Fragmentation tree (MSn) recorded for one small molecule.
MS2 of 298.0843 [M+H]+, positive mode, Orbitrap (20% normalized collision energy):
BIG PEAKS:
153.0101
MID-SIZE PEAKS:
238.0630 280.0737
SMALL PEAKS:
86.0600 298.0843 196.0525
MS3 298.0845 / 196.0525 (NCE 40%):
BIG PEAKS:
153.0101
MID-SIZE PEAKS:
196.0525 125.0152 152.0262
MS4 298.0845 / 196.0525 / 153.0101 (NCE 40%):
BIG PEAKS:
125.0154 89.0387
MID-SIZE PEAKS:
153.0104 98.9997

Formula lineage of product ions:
C14H17ClNO4+, minus C4H6O3 gives C10H11ClNO+, minus C2H5N gives C8H6ClO+
Question: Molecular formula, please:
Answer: C14H16ClNO4
Question: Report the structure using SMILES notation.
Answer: Cc1cccc(C(=O)N2CCOCC2CC(=O)O)c1Cl
